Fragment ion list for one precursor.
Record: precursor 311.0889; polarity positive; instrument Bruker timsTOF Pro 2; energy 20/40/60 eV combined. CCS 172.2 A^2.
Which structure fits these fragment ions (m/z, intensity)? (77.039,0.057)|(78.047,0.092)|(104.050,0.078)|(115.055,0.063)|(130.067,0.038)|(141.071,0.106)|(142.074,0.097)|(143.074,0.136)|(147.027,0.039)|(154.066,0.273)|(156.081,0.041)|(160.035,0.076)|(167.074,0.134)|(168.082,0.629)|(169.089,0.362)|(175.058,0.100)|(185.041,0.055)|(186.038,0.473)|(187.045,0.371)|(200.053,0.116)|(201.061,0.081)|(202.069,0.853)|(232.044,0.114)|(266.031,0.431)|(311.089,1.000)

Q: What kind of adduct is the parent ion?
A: [M+H]+
Q: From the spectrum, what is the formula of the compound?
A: C14H18N2O2S2
Q: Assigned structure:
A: Cc1ccc(S(=O)(=O)Nc2cccc(CN(C)C)c2)s1
